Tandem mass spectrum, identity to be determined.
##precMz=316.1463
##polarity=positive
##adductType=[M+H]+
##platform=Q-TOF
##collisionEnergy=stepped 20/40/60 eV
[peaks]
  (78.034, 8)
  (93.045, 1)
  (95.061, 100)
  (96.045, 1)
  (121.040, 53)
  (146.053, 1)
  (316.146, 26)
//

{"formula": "C17H18FN3O2", "smiles": "O=C(NCC1CCOC1c1ccc(F)cc1)Nc1ccncc1"}
